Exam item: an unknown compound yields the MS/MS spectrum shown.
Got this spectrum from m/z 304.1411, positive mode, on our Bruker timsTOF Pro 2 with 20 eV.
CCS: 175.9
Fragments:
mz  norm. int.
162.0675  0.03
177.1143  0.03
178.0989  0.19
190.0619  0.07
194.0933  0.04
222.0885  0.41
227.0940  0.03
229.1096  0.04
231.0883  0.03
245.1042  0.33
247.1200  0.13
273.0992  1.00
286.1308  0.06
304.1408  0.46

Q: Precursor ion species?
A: [M+H]+
Q: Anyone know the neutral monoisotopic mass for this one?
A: 303.1331
Q: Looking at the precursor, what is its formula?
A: C14H18N5O3+
Q: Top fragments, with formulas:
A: 273.0992 C13H13N4O3+, 245.1042 C12H13N4O2+, 222.0885 C10H12N3O3+
Q: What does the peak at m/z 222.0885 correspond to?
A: C10H12N3O3+
Q: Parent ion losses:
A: CH5N (methylamine) to 273.0992
Q: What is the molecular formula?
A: C14H17N5O3
Q: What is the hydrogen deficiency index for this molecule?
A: 9
Q: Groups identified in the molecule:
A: amide, lactam, pyrazole
Q: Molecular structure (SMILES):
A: Cc1cc(C(=O)NC2CC(=O)N(C)C2c2ccnn2C)no1
